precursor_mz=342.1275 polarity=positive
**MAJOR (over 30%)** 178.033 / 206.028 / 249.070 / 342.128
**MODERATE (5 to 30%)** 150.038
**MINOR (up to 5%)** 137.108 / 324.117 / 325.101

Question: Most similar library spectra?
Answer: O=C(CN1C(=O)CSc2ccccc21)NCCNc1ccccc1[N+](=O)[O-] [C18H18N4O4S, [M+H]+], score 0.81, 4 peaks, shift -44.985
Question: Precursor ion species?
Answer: [M+H]+
Question: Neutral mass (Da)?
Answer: 341.1198
Question: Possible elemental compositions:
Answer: C18H19N3O2S (+1.2 ppm), C10H18ClF2N7O2 (+6.9 ppm), C18H16FN3O3 (+7.8 ppm); 62 CHNOPSFCl formulas within 10 ppm
Question: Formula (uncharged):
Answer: C18H19N3O2S
Question: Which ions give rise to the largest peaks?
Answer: 325.101 C18H17N2O2S+; 249.070 C12H13N2O2S+; 206.028 C10H8NO2S+; 178.033 C9H8NOS+; 150.038 C8H8NS+
Question: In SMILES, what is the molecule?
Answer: O=C(CN1C(=O)CSc2ccccc21)NCCNc1ccccc1
Question: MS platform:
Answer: Bruker timsTOF Pro 2
Question: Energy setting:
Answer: 20 eV
Question: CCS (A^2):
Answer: 178.6
